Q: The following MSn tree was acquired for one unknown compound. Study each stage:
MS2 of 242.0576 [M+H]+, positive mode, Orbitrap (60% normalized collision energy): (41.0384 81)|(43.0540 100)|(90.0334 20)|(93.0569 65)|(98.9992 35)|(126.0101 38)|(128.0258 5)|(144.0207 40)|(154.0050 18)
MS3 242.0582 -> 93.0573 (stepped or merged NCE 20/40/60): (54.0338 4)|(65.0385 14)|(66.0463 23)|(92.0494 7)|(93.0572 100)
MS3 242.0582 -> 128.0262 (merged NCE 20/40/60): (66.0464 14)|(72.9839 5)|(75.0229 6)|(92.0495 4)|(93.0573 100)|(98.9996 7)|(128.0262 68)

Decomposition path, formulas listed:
C11H13ClNO3+ -(C5H6ClO3)-> C6H7N+
C11H13ClNO3+ -(C5H6O3)-> C6H7ClN+
Q: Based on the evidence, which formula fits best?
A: C11H12ClNO3
Q: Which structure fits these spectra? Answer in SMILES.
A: CC(C)C(=O)Nc1ccc(Cl)c(C(=O)O)c1
